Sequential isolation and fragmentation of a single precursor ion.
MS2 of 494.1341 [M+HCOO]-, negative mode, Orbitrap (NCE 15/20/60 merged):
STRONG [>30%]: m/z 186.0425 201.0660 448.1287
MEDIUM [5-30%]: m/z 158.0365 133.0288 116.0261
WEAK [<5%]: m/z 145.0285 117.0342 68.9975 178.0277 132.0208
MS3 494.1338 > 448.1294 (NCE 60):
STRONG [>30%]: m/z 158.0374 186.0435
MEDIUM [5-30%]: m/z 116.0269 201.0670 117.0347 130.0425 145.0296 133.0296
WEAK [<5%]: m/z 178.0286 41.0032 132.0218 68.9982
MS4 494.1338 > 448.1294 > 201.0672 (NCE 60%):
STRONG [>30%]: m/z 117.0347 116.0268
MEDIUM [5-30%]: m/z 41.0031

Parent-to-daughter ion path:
C23H20F4N3O5- -(CH2O2)-> C22H18F4N3O3- -(C11H9F4NO)-> C11H9N2O2-
Formula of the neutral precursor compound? C22H19F4N3O3. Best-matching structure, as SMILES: COc1ccc(-c2ccc(=O)n(CCCC(=O)Nc3ccc(F)c(C(F)(F)F)c3)n2)cc1.
